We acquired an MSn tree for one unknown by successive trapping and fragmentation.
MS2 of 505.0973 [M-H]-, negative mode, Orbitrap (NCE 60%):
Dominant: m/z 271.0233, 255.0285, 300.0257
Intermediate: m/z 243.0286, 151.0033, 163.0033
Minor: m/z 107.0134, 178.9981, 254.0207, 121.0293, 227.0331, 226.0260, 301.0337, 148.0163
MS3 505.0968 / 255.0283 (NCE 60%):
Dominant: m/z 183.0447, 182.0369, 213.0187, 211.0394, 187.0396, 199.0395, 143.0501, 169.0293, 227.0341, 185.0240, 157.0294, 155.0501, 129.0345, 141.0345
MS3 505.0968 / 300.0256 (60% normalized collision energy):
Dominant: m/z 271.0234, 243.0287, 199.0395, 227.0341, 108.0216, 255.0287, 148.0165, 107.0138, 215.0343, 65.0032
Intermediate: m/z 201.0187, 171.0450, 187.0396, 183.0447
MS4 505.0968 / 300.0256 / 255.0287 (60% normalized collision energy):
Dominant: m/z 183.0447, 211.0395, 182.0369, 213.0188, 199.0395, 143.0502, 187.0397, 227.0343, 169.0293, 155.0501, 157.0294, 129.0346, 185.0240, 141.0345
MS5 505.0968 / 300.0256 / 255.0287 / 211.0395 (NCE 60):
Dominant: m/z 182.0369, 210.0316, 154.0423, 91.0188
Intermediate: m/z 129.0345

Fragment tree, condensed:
C23H21O13-, minus C9H14O8 gives C14H7O5-
C23H21O13-, minus C8H13O6 gives C15H8O7-, minus CHO2 gives C14H7O5-, minus CO2 gives C13H7O3-
From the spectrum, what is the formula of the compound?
C23H22O13
Compound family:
Flavonoids / Flavonoid glycosides
Proposed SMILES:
CC(=O)OCC1OC(Oc2c(-c3ccc(O)c(O)c3)oc3cc(O)cc(O)c3c2=O)C(O)C(O)C1O
